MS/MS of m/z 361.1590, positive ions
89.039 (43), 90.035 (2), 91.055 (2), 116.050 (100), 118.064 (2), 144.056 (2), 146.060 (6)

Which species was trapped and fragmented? [M+H]+. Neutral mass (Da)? 360.1508. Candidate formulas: C18H29ClO3S (-2.4 ppm), C19H24N2O3S (+2.7 ppm), C11H20F4N6O3 (-4.4 ppm), C21H25ClO3 (+6.9 ppm), C12H29N2O6PS (+9.2 ppm); 86 CHNOPSFCl formulas within 10 ppm. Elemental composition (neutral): C19H24N2O3S. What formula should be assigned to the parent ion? C19H25N2O3S+. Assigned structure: CC1(C)C2CCC13CS(=O)(=O)N(Cc1ccc(C#N)cc1OC)C3C2. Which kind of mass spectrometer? Bruker timsTOF Pro 2. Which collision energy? 60 eV. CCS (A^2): 181.6.
